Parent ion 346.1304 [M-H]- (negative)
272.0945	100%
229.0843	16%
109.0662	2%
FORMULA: C18H21NO6
FRAGMENTS: 272.0945 C15H14NO4-
GROUPS: carboxylic acid; amide; methoxy; benzene ring; furan
SMILES: o1c(CC)cc(C)c1C(=O)NC(C(=O)O)c1ccc(OC)cc1OC
INSTRUMENT: Bruker timsTOF Pro 2
COLLISION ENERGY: 40 eV
CCS: 185.1
